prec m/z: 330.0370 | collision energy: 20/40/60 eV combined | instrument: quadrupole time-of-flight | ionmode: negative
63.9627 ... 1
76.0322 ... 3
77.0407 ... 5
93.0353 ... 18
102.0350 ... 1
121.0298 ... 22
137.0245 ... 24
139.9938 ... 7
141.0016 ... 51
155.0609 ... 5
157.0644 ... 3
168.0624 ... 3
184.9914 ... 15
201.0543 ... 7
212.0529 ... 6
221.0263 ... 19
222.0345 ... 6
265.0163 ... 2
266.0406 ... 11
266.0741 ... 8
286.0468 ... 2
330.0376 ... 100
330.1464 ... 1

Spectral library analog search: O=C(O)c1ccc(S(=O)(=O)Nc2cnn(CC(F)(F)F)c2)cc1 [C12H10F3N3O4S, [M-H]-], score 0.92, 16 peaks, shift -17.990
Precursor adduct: [M-H]-
Which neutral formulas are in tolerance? C12H11F2N3O4S (+1.3 ppm), C15H8ClF2N5 (+2.0 ppm), C11H16ClF2NO4S (-4.2 ppm), C18H6F5N (+6.8 ppm); 93 CHNOPSFCl formulas within 10 ppm
Formula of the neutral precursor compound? C12H11F2N3O4S
Top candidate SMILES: O=C(O)c1ccc(S(=O)(=O)Nc2cnn(CC(F)F)c2)cc1
